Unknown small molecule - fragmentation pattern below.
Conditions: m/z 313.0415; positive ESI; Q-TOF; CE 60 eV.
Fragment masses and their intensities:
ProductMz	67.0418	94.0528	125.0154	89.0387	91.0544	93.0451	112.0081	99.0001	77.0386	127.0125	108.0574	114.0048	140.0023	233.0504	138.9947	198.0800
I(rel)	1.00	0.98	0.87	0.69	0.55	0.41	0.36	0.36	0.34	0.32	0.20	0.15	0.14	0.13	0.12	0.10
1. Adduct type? [M+H]+
2. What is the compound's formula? C13H13ClN2O3S
3. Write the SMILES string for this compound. c1cc(NS(=O)(=O)c2cc(Cl)c(C)cc2OC)ccn1
4. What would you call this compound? 5-chloro-2-methoxy-4-methyl-N-(pyridin-4-yl)benzene-1-sulfonamide
